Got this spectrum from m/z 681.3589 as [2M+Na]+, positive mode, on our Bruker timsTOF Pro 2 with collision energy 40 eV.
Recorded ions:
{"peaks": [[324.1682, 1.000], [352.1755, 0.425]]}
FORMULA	C17H23N5O2
SMILES	CC1(C)CCC(CCNC(=O)c2cccc(-n3cnnn3)c2)OC1
